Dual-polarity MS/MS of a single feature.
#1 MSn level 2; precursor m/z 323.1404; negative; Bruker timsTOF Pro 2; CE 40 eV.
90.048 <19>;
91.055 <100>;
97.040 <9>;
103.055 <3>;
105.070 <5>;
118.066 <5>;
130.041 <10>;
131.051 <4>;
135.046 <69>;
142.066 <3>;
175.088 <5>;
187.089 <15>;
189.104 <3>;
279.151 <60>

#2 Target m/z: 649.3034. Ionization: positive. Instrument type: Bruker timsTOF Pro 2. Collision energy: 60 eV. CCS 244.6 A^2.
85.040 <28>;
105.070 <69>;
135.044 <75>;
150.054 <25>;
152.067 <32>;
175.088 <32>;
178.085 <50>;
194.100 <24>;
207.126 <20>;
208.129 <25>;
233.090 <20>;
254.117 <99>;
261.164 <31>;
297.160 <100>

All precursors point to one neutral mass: 324.1477 from 323.1404 as [M-H]-; 324.1481 from 649.3034 as [2M+H]+.
{"formula": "C19H20N2O3", "fragments": "from the [M-H]- precursor, 279.151 C18H19N2O-; 187.089 C11H11N2O-; 135.046 C8H7O2-; 91.055 C7H7-; 90.048 C7H6-", "smiles": "Cc1ccccc1C1C(=O)NCCN1Cc1ccc(C(=O)O)cc1"}
